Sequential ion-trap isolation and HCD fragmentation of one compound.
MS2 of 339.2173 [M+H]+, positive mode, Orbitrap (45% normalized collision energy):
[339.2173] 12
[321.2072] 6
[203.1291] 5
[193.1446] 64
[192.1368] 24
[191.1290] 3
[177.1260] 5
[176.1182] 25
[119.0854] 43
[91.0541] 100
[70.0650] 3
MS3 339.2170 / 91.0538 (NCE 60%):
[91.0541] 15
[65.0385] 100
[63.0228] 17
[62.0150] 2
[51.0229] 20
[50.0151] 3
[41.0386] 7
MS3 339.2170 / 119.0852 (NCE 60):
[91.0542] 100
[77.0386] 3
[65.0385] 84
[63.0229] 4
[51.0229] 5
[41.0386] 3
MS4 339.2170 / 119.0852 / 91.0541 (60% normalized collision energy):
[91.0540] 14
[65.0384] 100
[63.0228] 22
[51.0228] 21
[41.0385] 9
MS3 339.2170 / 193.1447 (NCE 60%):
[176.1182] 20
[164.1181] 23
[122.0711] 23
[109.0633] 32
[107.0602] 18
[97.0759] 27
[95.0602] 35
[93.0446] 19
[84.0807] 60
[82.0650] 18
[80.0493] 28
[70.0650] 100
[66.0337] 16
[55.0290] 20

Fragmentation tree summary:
C20H27N4O+, minus C13H20N4O gives C7H7+
C20H27N4O+, minus C11H16N4O gives C9H11+, minus C2H4 gives C7H7+
C20H27N4O+, minus C10H10O gives C10H17N4+
Q: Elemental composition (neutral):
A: C20H26N4O
Q: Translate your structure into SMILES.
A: N1(c2nc(C)cc(CNC(=O)C(CC)c3ccccc3)n2)CCCC1
